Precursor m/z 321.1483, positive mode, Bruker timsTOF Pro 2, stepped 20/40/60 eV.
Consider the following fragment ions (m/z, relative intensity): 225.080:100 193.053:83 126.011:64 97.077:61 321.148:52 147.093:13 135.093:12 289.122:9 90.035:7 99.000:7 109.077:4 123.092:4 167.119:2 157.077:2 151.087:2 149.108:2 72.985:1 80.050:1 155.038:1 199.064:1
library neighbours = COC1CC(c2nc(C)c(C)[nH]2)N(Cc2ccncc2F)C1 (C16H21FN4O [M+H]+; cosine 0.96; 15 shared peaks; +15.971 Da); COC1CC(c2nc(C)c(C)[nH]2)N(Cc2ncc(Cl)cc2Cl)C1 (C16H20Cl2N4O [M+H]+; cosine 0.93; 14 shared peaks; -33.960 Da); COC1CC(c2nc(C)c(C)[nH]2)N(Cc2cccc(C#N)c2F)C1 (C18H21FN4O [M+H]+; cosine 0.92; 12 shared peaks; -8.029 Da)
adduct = [M+H]+
neutral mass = 320.1404
formula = C16H21ClN4O
smiles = COC1CC(c2nc(C)c(C)[nH]2)N(Cc2ccncc2Cl)C1
